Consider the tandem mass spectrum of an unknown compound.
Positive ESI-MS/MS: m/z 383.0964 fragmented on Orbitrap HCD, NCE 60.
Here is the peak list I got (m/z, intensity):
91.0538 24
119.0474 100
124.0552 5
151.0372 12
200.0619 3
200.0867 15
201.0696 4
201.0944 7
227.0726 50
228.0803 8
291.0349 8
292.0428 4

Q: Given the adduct [M+H]+, what is the neutral mass? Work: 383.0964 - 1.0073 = 382.0891 Da.
93 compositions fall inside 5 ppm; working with C19H15FN4O2S (-2.2 ppm; RDBE 14).
Explained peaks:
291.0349 C12H8FN4O2S+, loss of toluene (C7H8)
200.0867 C13H11FN+, loss of C6H5N3O2S
124.0552 C7H7FN+, loss of C12H9N3O2S
119.0474 C6H5N3+, loss of C13H11FNO2S
91.0538 C7H7+, loss of C12H9FN4O2S; benzyl/tropylium
Fragment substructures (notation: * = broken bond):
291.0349 *N(c1cccc(F)c1)S(=O)(=O)c1ccc2nncn2c1
200.0867 *N(Cc1ccccc1)c1cccc(F)c1
124.0552 *CN(*)c1cccc(F)c1
119.0474 *c1ccc2nncn2c1
Final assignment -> N-BENZYL-N-(3-FLUOROPHENYL)-[1,2,4]TRIAZOLO[4,3-A]PYRIDINE-6-SULFONAMIDE, C19H15FN4O2S, c1(CN(c2cccc(F)c2)S(=O)(=O)c2ccc3nncn3c2)ccccc1
